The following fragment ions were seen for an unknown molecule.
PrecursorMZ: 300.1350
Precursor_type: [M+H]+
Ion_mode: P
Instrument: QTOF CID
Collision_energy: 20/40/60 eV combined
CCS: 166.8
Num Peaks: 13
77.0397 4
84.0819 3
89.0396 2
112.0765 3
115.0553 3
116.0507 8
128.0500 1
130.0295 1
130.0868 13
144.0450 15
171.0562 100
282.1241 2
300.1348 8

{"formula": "C16H17N3O3", "smiles": "O=C(O)C1CCCN(C(=O)c2c[nH]nc2-c2ccccc2)C1", "name": "1-(3-phenyl-1H-pyrazole-4-carbonyl)piperidine-3-carboxylic acid"}
